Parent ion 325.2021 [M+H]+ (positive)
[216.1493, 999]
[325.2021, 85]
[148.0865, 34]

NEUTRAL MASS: 324.1950
FORMULA: C19H24N4O
RDBE: 10
SMILES: Cc1cccnc1OCC1CCN(c2ncnc3c2CCC3)CC1
INSTRUMENT: Orbitrap ID-X
COLLISION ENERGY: NCE 30
